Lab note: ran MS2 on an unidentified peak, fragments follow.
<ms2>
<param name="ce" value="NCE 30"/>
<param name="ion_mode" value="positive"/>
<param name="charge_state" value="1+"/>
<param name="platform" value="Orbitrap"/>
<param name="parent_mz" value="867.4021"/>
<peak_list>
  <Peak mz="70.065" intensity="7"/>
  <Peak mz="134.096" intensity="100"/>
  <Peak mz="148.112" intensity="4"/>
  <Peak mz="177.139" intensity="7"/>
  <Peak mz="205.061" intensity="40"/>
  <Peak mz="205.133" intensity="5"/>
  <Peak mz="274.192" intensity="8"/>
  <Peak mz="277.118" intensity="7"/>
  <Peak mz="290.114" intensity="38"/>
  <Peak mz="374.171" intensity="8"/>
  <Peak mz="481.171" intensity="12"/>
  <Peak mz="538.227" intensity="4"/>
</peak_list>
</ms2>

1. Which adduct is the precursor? [M+H]+
2. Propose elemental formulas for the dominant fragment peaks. 134.096 C9H12N+, 70.065 C4H8N+
3. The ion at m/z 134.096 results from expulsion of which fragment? C36H43N7O10
4. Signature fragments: 70.065 = pyrrolinium (proline/pyrrolidine immonium)
5. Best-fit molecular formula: C45H54N8O10
6. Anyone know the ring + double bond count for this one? 23
7. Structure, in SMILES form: C(C)C1NC(=O)C(NC(=O)c2ncccc2O)C(C)OC(=O)C(c2ccccc2)NC(=O)C2CC(=O)CCN2C(=O)C(Cc2ccc(N(C)C)cc2)N(C)C(=O)C2CCCN2C1=O
8. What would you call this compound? Pristinamycin IA
